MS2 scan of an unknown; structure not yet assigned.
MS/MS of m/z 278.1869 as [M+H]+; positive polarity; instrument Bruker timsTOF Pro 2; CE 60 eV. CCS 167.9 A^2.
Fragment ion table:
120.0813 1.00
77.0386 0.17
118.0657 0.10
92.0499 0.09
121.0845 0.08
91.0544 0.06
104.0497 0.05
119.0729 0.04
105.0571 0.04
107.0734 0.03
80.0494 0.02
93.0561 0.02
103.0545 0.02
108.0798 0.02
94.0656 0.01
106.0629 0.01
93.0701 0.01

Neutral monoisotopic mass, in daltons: 277.1790
Molecular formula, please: C15H23N3O2
Contained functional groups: urea; pyridine; morpholine
Structure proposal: CCC1COCCN1C(=O)NCCc1ccncc1C
